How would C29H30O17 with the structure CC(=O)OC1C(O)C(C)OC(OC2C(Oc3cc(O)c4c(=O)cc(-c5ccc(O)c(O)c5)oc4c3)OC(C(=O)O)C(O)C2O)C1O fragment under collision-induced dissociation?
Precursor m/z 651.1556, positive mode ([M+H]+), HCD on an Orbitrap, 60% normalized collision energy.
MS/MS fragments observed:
ABUNDANT (> 30 %) | 287.055 [C15H11O6+]
LESS ABUNDANT (5–30 %) | 153.018 [C7H5O4+]
LOW ABUNDANCE (≤ 5 %) | 85.028 [C4H5O2+] 135.044 [C8H7O2+]
